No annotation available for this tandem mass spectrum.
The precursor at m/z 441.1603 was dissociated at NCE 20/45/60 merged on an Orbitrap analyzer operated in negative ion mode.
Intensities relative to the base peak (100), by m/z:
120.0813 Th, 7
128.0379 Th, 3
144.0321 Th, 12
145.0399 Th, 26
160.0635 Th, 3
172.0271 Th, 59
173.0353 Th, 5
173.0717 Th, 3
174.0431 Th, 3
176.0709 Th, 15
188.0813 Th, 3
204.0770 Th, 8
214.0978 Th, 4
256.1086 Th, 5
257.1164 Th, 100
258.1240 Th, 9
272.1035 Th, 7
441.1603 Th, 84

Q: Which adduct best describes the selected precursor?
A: [M-H]-
Q: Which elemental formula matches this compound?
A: C22H26N4O4S
Q: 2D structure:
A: Cc1ccc(N(C)S(=O)(=O)c2cc(-c3[nH]ncc3C(=O)N3CCCCC3)oc2C)cc1
Q: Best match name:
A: N,2-DIMETHYL-N-(4-METHYLPHENYL)-5-[4-(PIPERIDINE-1-CARBONYL)-1H-PYRAZOL-5-YL]FURAN-3-SULFONAMIDE
